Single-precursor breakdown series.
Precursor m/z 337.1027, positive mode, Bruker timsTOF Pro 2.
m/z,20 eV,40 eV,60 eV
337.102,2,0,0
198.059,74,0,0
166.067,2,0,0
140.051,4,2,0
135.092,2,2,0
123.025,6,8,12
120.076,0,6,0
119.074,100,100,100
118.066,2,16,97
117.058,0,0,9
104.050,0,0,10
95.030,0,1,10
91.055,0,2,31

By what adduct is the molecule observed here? [M+H]+. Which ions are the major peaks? 123.025 C7H4FO+. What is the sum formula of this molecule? C16H17FN2O3S. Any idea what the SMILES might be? c1(C(C)NC(=O)c2ccc(F)cc2)ccccc1NS(C)(=O)=O.
